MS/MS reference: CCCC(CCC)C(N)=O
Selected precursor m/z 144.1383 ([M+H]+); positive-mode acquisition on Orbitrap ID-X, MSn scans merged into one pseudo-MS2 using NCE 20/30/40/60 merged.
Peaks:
s [>30%] | 144.1378
m [5-30%] | 41.0384 43.0540 55.0175 57.0696 71.0487 72.0440 116.1066 126.1273
w [<5%] | 44.0129 67.0539 70.0647
